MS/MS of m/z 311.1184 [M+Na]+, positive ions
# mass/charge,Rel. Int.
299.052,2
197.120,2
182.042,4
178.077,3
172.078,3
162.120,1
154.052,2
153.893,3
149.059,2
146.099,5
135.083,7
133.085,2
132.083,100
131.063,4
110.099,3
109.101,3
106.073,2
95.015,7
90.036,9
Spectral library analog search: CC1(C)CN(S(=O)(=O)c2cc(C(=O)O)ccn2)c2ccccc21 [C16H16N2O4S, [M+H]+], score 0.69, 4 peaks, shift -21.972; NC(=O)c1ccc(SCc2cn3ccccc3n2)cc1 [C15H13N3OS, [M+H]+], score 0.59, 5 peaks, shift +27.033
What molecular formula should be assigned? C13H18F2N2O3
Looking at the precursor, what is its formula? C13H18F2N2NaO3+
Top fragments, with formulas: 146.099 C7H13FNO+; 132.083 C6H11FNO+; 90.036 C3H5FNO+
Molecular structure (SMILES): CCCN(CC(F)F)C(=O)C(C)NC(=O)c1ccoc1
MS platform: Bruker timsTOF Pro 2
Collision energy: 40 eV
CCS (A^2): 166.8
